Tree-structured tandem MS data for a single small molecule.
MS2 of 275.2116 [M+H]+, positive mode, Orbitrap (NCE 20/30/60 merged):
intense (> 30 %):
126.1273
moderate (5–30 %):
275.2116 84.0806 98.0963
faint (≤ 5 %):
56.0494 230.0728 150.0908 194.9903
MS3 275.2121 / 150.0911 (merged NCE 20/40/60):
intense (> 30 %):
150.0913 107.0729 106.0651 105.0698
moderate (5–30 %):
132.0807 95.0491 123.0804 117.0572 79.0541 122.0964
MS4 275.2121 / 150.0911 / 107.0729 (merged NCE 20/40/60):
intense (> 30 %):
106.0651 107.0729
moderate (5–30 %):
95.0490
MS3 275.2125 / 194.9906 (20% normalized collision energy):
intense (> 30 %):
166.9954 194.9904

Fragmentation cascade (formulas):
C17H27N2O+, minus C8H15N gives C9H12NO+, minus C2H3O gives C7H9N+
formula: C17H26N2O
class: Organic acids and derivatives > Carboxylic acids and derivatives > Amino acids, peptides, and analogues
name: Ropivacaine
smiles: C1CCC(C(=O)Nc2c(C)cccc2C)N(CCC)C1
